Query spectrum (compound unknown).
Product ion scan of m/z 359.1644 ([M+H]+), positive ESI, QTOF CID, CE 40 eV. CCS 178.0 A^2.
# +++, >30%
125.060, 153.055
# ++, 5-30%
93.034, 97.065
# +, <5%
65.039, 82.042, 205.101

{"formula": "C16H26N2O5S", "smiles": "COC(=O)c1oc(CN2CCCCC2CCNS(C)(=O)=O)cc1C"}
